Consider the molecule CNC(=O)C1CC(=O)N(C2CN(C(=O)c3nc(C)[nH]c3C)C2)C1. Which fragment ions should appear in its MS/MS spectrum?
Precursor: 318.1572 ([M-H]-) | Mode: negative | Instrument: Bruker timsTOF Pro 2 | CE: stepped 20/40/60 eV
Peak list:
S (above 30% of base peak):
112.041 / 193.110 / 205.110 / 318.158
M (5-30%):
84.045 / 138.067 / 150.068
W (below 5%):
124.040
CCS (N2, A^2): 187.0
